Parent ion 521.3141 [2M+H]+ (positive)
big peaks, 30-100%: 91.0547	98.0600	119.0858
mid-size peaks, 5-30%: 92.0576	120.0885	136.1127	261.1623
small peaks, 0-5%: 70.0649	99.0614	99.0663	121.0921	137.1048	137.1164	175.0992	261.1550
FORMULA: C15H20N2O2
DIAGNOSTIC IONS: 91.0547 = benzyl/tropylium
SMILES: CC(CNC(=O)C1CCCC(=O)N1)c1ccccc1
INSTRUMENT: Bruker timsTOF Pro 2
COLLISION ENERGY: 60 eV
CCS: 227.4
